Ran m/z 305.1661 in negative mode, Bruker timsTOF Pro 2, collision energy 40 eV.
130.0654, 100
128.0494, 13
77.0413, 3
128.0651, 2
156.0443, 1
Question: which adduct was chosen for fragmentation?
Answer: [M-H-H2O]-
Question: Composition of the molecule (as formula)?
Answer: C20H24N2O2
Question: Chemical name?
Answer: 1-[2-(2,4-dimethylphenyl)ethyl]-3-[(1S,2R)-2-hydroxy-2,3-dihydro-1H-inden-1-yl]urea
Question: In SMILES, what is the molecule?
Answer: Cc1ccc(CCNC(=O)NC2c3ccccc3CC2O)c(C)c1
